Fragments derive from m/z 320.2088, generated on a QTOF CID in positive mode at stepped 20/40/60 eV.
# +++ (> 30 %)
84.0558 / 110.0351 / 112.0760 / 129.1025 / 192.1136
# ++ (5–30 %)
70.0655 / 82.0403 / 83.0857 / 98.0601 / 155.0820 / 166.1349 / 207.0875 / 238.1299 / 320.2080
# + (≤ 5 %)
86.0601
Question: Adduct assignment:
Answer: [M+H]+
Question: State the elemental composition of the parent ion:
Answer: C16H26N5O2+
Question: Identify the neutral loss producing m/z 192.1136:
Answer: C6H12N2O
Question: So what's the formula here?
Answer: C16H25N5O2
Question: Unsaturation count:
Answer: 7
Question: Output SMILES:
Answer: CN1CC(NC(=O)Nc2ccnn2C2CCCCC2)CCC1=O
